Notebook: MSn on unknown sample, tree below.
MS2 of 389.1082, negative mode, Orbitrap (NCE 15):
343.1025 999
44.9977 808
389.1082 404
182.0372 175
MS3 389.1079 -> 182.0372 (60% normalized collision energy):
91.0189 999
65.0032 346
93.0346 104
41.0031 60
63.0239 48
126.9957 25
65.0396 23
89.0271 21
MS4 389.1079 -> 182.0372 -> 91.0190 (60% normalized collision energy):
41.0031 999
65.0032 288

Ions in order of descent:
C17H20ClF2N2O4- -(C8H11F2NO3)-> C9H9ClNO- -(C3H6ClN)-> C6H3O-
Which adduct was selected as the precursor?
[M+HCOO]-
Which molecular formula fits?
C16H19ClF2N2O2
Proposed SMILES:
O=C(NC1CCC(F)(F)CC1)NC1CCOc2c(Cl)cccc21
